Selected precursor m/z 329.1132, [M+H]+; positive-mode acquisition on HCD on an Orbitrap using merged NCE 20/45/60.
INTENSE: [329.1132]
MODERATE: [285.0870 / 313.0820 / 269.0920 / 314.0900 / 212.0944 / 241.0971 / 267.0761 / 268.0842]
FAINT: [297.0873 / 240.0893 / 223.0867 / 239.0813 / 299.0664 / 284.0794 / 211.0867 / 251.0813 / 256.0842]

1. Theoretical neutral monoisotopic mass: 328.1059
2. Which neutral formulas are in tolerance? C17H16N2O5 (0.0 ppm), C16H22FO2PS (-0.9 ppm), C17H22ClFOS (-1.4 ppm), C20H21ClS (+2.1 ppm), C18H17FN2OS (+4.1 ppm); 34 CHNOPSFCl formulas within 5 ppm
3. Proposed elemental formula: C17H16N2O5
4. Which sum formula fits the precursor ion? C17H17N2O5+
5. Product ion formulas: 314.0900 C16H14N2O5+; 313.0820 C16H13N2O5+; 285.0870 C15H13N2O4+; 269.0920 C15H13N2O3+; 241.0971 C14H13N2O2+
6. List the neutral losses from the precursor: CH3 (a methyl radical) to 314.0900
7. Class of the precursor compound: Organoheterocyclic compounds > Diazanaphthalenes > Naphthyridines
8. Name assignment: 8,9-dimethoxy-2,4-dimethyl-5-oxo-5,6-dihydrobenzo[c][2,7]naphthyridine-1-carboxylic acid
9. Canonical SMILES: COc1cc2nc(O)c3c(C)nc(C)c(C(=O)O)c3c2cc1OC
